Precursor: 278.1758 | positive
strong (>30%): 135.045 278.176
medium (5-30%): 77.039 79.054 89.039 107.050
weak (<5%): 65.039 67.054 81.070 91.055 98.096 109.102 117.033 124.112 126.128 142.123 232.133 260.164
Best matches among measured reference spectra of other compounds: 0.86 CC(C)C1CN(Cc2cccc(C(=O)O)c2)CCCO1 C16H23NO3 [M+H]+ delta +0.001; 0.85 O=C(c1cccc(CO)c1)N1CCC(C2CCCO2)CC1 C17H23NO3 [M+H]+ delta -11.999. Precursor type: [M+H]+. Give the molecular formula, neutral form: C16H23NO3. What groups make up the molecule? carboxylic acid; alcohol; tertiary amine; benzene ring; piperidine. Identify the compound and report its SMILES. CC1CCCN(Cc2cccc(C(=O)O)c2)C1CCO. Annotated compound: 3-{[2-(2-hydroxyethyl)-3-methylpiperidin-1-yl]methyl}benzoic acid. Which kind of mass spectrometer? Bruker timsTOF Pro 2. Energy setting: stepped 20/40/60 eV. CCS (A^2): 164.6.
